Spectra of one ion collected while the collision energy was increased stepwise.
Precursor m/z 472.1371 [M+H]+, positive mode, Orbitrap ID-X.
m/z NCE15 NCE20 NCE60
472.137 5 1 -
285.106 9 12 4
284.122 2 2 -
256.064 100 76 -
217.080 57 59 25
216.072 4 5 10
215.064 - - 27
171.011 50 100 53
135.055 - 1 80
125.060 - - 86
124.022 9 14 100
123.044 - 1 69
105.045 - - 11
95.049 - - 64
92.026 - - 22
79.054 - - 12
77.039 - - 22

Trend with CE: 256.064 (C11H14NO4S+) dominant early, 124.022 (C6H6NS+) dominant late.
{"fragments": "285.106 C16H17N2OS+, 256.064 C11H14NO4S+, 217.080 C12H13N2S+, 215.064 C12H11N2S+, 171.011 C7H7O3S+, 124.022 C6H6NS+, 95.049 C6H7O+, 92.026 C6H4O+", "formula": "C23H25N3O4S2", "smiles": "COc1ccc(S(=O)(=O)NCCCC(=O)Nc2ccc(Sc3ccc(N)cc3)cc2)cc1", "name": "BI-6C9"}
